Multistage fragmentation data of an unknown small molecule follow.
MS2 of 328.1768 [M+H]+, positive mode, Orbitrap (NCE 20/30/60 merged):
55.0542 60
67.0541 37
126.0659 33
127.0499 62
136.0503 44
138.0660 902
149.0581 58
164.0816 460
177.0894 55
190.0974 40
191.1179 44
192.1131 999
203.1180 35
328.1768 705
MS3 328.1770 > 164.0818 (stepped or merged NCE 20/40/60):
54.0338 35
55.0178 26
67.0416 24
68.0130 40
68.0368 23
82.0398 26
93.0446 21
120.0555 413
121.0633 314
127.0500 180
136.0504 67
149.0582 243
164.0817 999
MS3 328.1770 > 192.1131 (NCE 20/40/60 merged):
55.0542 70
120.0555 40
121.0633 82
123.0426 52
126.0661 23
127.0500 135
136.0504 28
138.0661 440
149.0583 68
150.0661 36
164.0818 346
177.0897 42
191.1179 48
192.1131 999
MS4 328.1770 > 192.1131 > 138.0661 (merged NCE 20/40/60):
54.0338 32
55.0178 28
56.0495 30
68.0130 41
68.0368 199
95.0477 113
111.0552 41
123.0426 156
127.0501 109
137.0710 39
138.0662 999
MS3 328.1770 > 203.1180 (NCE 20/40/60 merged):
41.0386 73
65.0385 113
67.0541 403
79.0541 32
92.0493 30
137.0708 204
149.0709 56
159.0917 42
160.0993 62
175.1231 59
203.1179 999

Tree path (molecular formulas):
C17H22N5O2+ -(C9H12N2O)-> C8H10N3O+
C17H22N5O2+ -(C7H8N2O)-> C10H14N3O+ -(C4H6)-> C6H8N3O+
C17H22N5O2+ -(C5H7N3O)-> C12H15N2O+
1. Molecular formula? C17H21N5O2
2. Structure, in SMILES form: COc1cnc(N2CCC(COc3ccc(C4CC4)nn3)C2)nc1
